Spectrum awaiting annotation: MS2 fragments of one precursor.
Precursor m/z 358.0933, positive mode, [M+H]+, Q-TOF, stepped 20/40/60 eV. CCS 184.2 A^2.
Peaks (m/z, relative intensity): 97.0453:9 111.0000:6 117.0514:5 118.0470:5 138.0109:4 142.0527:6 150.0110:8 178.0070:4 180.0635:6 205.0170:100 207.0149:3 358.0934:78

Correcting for [M+H]+, the parent compound comes out at 358.0933 - 1.0073 = 357.0860 Da.
Mass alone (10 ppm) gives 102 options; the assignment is C16H15ClF3N3O, error +1.3 ppm, RDBE 9.
Explaining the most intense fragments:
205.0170 C10H6ClN2O+, loss of C6H10F3N
180.0635 C7H9F3NO+, loss of C9H7ClN2
118.0470 C5H6F2N+, loss of C11H10ClFN2O
117.0514 C6H7F2+, loss of C10H9ClFN3O
111.0000 C6H4Cl+, loss of C10H12F3N3O
97.0453 C6H6F+, loss of C10H10ClF2N3O
Proposed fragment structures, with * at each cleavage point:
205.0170 *C(=O)c1cnn(-c2cccc(Cl)c2)c1
180.0635 *C(=O)N1CCC(C(F)(F)F)CC1
111.0000 *c1cccc(Cl)c1
Hence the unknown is n1cc(C(=O)N2CCC(C(F)(F)F)CC2)cn1-c1cccc(Cl)c1, corresponding to C16H15ClF3N3O.
